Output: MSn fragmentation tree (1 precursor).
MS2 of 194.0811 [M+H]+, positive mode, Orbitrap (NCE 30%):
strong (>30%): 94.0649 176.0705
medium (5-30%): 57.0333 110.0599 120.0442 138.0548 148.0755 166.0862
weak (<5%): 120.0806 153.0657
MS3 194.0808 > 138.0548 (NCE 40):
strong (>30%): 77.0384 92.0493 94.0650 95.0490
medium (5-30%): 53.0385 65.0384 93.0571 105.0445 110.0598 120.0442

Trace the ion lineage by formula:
C10H12NO3+ -(C3H4O)-> C7H8NO2+
{"formula": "C10H11NO3", "smiles": "c1ccc(C(=O)O)cc1NC(=O)CC"}
